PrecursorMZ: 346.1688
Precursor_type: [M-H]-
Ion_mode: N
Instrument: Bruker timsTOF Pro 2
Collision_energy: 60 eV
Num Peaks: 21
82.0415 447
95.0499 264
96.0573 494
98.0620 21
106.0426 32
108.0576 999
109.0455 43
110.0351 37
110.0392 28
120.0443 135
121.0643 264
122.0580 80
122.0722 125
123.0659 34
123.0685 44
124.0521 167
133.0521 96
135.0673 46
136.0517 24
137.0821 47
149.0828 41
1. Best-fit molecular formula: C17H22FN5O2
2. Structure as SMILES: C(=O)(CN1CCOC(c2nc(C)n[nH]2)C1)NCCc1ccc(F)cc1
